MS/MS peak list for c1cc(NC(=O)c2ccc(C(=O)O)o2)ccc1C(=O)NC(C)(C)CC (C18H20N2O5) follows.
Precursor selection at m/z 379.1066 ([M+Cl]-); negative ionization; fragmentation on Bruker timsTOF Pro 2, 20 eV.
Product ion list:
STRONG at m/z 299.1401 [C17H19N2O3-].
MEDIUM at m/z 300.1490 [C17H20N2O3-] 343.1335 [C18H19N2O5-].
